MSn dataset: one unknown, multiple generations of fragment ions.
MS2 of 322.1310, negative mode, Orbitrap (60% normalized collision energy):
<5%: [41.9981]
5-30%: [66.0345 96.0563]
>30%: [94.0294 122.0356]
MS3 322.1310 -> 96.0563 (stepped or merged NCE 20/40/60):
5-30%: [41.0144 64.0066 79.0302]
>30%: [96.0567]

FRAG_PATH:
C17H16N5O2- -(C13H10N2O2)-> C4H6N3-
adduct	[M-H]-
formula	C17H17N5O2
smiles	c1cccc(=O)n1Cc1ccc(NC(=O)Nc2[nH]ncc2C)cc1
